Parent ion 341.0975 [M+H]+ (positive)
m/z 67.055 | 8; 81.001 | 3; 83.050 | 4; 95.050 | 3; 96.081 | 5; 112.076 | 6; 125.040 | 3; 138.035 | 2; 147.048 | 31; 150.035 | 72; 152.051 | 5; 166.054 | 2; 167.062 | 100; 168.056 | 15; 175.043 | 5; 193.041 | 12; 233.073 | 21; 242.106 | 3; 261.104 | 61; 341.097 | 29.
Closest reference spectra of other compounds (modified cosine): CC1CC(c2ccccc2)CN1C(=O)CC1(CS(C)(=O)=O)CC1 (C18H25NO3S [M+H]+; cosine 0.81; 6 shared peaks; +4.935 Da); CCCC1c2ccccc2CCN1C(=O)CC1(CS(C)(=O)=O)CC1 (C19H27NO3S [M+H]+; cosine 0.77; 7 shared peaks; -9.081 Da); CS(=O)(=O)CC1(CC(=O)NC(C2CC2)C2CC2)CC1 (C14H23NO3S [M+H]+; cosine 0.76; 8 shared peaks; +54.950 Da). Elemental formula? C15H17FN2O4S. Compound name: 3-[(3-fluorophenoxy)methyl]-5-{[1-(methanesulfonylmethyl)cyclopropyl]methyl}-1,2,4-oxadiazole. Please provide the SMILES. CS(=O)(=O)CC1(Cc2nc(COc3cccc(F)c3)no2)CC1. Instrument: Bruker timsTOF Pro 2. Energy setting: 20 eV. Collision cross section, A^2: 171.7.
